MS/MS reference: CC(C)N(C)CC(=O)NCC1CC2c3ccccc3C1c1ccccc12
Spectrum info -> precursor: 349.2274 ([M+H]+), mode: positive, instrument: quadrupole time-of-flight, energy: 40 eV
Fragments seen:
strong (>30%): 86.097 [C5H12N+]
medium (5-30%): 171.150 [C9H19N2O+] 178.078 [C14H10+] 219.117 [C17H15+] 236.144 [C17H18N+]
weak (<5%): 91.055 [C7H7+] 129.103 [C6H13N2O+] 191.086 [C15H11+]
CCS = 189.3
